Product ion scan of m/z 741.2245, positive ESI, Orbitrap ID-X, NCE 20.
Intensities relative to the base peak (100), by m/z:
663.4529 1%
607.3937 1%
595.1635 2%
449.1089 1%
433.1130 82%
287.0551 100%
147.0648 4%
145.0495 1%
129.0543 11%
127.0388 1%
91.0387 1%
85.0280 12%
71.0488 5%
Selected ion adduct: [M+H]+. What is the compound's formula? C33H40O19. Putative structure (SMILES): CC1OC(OCC2OC(Oc3c(-c4ccc(O)cc4)oc4cc(OC5OC(C)C(O)C(O)C5O)cc(O)c4c3=O)C(O)C(O)C2O)C(O)C(O)C1O. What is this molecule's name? Robinin. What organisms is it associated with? Melilotus officinalis, Phaseolus vulgaris and others.
